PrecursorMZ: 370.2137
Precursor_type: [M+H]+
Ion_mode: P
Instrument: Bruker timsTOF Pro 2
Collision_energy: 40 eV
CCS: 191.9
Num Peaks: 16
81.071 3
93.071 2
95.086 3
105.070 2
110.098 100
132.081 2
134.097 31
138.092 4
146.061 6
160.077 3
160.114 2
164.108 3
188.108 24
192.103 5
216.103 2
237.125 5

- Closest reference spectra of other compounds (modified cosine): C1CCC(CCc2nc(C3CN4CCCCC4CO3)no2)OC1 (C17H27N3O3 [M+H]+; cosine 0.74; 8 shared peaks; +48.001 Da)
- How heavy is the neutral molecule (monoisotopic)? 369.2052
- Possible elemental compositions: C16H30F3N3OS (+0.7 ppm), C21H27N3O3 (+3.2 ppm), C13H32ClN7OS (-3.6 ppm); 44 CHNOPSFCl formulas within 10 ppm
- What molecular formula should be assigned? C21H27N3O3
- What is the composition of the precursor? C21H28N3O3+
- Structure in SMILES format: c1cc(C)c(C)c(N2CC(C(=O)N3CC4CCCC4C3C(N)=O)CC2=O)c1
